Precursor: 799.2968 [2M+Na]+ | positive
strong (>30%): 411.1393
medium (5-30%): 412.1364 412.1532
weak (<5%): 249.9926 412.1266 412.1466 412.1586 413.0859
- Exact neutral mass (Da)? 388.1535
- Suggest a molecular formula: C22H20N4O3
- What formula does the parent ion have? C44H40N8NaO6+
- Instrument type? Bruker timsTOF Pro 2
- Collision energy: 60 eV
- CCS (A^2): 285.3
